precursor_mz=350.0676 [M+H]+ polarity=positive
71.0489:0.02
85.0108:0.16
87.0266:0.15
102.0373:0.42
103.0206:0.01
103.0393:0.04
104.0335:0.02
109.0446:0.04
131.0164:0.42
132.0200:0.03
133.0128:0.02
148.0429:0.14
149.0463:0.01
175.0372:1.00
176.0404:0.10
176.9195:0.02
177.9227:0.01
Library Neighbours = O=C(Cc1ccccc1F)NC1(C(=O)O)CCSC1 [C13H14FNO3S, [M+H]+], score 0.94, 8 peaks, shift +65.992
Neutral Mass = 349.0596
Candidate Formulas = C9H20NO9PS (+2.0 ppm), C14H14F3NO4S (+2.2 ppm), C10H14F3NO9 (-5.0 ppm), C11H12F5NO6 (+5.3 ppm), C13H12FN7S2 (+6.8 ppm); 104 CHNOPSFCl formulas within 10 ppm
Formula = C14H14F3NO4S
Smiles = O=C(Cc1ccc(OC(F)(F)F)cc1)NC1(C(=O)O)CCSC1
Instrument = Bruker timsTOF Pro 2
Collision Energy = 40 eV
Ccs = 172.5
